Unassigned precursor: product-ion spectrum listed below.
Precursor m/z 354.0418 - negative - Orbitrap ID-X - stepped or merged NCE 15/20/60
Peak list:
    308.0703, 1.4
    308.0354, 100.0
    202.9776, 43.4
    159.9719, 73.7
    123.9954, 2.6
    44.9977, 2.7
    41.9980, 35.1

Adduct [M+HCOO]- -> M = 354.0418 - 44.9982 = 309.0436 Da
37 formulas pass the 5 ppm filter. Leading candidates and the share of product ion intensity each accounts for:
C14H13Cl2N3O +0.1 ppm, 99%
C13H13ClN3O2P +0.7 ppm, 99%
C8H10F2N5O4P -0.8 ppm, 99%
C9H10ClF2N5O3 -1.4 ppm, 99%
C9H12FN3O6S +1.7 ppm, 99%
Result: C14H13Cl2N3O (+0.1 ppm, RDBE 9). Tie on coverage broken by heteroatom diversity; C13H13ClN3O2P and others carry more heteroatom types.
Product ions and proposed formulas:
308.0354 C14H12Cl2N3O-, loss of formic acid from the adduct (CH2O2)
202.9776 C7H5Cl2N2O-, loss of C8H9NO2
159.9719 C6H4Cl2N-, loss of C9H10N2O3
41.9980 CNO-, loss of C14H14Cl2N2O2; cyanate
Possible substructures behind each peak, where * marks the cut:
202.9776 *NC(=O)Nc1ccc(Cl)c(Cl)c1
159.9719 *Nc1ccc(Cl)c(Cl)c1
Final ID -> c1cnccc1CCNC(=O)Nc1ccc(Cl)c(Cl)c1 | C14H13Cl2N3O
